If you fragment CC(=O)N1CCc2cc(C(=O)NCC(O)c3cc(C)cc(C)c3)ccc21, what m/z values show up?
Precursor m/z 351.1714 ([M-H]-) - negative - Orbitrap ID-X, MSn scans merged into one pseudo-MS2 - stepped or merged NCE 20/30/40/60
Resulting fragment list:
351.1713 100
160.0766 62
118.0662 60
245.0929 46
116.0506 36
217.0980 30
215.0824 10
142.0662 9
